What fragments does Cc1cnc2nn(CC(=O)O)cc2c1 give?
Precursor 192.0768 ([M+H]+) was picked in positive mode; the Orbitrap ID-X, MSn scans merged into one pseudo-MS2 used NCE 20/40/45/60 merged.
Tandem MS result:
> 30 %:
121.076	146.071	192.077
5–30 %:
51.023	94.065	95.049	104.049	131.060
